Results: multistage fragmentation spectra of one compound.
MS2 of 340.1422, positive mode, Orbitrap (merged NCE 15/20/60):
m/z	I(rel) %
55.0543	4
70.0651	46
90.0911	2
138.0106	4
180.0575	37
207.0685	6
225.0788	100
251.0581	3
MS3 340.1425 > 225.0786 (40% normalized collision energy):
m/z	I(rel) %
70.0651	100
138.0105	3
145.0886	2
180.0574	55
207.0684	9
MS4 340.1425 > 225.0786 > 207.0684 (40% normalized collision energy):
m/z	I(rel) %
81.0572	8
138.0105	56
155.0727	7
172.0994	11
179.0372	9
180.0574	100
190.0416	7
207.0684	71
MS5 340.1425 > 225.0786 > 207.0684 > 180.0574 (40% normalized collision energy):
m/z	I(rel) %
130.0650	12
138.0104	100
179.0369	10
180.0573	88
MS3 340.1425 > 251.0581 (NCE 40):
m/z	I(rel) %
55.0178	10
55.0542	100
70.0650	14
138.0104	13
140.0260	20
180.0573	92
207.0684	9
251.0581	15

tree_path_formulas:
C16H23ClN3O3+ -(C5H9NO2)-> C11H14ClN2O+ -(H2O)-> C11H12ClN2+ -(CHN)-> C10H11ClN+
C16H23ClN3O3+ -(C4H11NO)-> C12H12ClN2O2+
Adduct: [M+H]+
Formula: C16H22ClN3O3
Name: 1-[1-(2-chlorophenyl)-2-oxopiperidin-3-yl]-3-[(2R)-1-hydroxybutan-2-yl]urea
Smiles: CCC(CO)NC(=O)NC1CCCN(c2ccccc2Cl)C1=O
